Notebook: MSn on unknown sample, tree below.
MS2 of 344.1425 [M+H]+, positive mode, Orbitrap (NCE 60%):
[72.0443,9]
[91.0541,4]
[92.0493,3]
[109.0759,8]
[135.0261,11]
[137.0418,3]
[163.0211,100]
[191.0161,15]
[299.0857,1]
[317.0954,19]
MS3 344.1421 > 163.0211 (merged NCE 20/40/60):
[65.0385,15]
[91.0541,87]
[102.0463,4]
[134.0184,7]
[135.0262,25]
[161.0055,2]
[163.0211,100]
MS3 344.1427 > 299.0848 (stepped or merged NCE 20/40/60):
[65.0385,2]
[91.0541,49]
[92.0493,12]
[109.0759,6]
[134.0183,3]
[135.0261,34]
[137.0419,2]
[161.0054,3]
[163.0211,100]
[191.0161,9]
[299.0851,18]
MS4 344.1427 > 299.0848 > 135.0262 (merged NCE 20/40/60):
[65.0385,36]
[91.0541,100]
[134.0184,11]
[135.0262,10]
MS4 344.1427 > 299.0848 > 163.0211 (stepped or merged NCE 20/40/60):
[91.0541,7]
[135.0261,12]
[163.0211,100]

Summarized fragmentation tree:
C18H22N3O2S+ -(C9H15N3O)-> C9H7OS+
C18H22N3O2S+ -(C2H7N)-> C16H15N2O2S+ -(C8H8N2O2)-> C8H7S+
C18H22N3O2S+ -(C2H7N)-> C16H15N2O2S+ -(C7H8N2O)-> C9H7OS+
Formula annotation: C18H21N3O2S. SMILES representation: CN(C)C(=O)c1cc2c(s1)CCC(C(=O)NCc1ccncc1)C2. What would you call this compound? N2,N2-DIMETHYL-N5-[(PYRIDIN-4-YL)METHYL]-4,5,6,7-TETRAHYDRO-1-BENZOTHIOPHENE-2,5-DICARBOXAMIDE.
